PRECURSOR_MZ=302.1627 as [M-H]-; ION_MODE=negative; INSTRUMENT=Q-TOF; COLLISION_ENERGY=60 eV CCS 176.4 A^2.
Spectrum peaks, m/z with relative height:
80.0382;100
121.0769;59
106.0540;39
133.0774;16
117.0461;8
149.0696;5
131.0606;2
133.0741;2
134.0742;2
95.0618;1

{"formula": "C15H21N5O2", "smiles": "Cc1cc(C(=O)NCC2CCCOC2c2ccn[nH]2)n(C)n1", "name": "1,3-dimethyl-N-{[(2R,3S)-2-(1H-pyrazol-5-yl)oxan-3-yl]methyl}-1H-pyrazole-5-carboxamide"}
